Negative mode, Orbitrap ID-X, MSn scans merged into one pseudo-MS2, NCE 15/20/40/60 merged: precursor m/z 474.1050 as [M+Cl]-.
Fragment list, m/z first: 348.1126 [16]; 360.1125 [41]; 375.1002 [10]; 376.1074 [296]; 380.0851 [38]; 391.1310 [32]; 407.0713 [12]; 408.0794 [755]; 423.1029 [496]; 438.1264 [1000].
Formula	C26H21N3O2S
Smiles	n1c(-c2ccc([S+](C)[O-])cc2)[nH]c(-c2ccncc2)c1-c1ccc2cc(OC)ccc2c1
